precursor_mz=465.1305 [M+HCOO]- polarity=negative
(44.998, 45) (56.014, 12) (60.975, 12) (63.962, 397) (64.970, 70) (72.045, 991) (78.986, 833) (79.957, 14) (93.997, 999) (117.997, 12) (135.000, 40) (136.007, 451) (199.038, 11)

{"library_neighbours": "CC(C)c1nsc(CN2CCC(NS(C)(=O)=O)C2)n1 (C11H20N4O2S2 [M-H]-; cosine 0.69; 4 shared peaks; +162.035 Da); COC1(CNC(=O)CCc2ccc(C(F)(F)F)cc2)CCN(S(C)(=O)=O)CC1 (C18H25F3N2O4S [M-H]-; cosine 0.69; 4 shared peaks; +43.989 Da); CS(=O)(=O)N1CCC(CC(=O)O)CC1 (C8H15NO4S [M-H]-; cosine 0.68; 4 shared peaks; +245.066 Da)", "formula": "C18H23F3N2O4S", "fragments": "93.997 CH4NO2S-, 78.986 CH3O2S-, 72.045 C3H6NO-", "smiles": "CNC(=O)CS(=O)(=O)C1CCN(C(=O)CCc2ccc(C(F)(F)F)cc2)CC1", "instrument": "Orbitrap ID-X", "collision_energy": "NCE 60%"}
